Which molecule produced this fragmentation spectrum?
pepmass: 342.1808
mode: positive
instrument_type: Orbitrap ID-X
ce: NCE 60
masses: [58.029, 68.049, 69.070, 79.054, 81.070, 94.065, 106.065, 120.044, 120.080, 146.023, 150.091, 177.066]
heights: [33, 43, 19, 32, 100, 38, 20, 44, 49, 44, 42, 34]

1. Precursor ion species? [M+H]+
2. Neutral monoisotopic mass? 341.1739
3. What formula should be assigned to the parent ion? C19H24N3O3+
4. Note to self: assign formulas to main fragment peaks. 177.066 C9H9N2O2+, 150.091 C9H12NO+, 146.023 C8H4NO2+, 120.080 C8H10N+, 120.044 C7H6NO+, 94.065 C6H8N+, 81.070 C6H9+, 68.049 C4H6N+
5. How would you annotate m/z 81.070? C6H9+
6. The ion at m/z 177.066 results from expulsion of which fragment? C10H15NO
7. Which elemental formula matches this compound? C19H23N3O3
8. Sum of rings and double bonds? 10
9. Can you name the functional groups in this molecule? amide, benzene ring
10. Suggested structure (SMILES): CNC(=O)c1cccc(NC(=O)CC2(n3cccc3)CCOCC2)c1
11. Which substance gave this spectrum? N-methyl-3-({[4-(1H-pyrrol-1-yl)tetrahydro-2H-pyran-4-yl]acetyl}amino)benzamide
